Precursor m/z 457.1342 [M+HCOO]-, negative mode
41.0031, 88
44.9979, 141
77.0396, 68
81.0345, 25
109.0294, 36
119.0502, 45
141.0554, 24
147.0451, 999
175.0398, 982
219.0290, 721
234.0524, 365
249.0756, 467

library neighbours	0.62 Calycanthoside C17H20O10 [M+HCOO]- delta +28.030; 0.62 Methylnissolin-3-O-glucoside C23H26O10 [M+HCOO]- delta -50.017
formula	C19H24O10
fragments	249.0756 C13H13O5-, 234.0524 C12H10O5-, 109.0294 C6H5O2-, 44.9979 CHO2-, 41.0031 C2HO-
class	Phenylpropanoids and polyketides > Coumarins and derivatives > Coumarin glycosides
groups	alcohol, methoxy, glycoside, benzene ring
smiles	COc1cc(C)c2c(OC)c(C)c(=O)oc2c1OC1OC(CO)C(O)C(O)C1O
instrument	Orbitrap ID-X, MSn scans merged into one pseudo-MS2
collision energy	NCE 15/20/40/60 merged
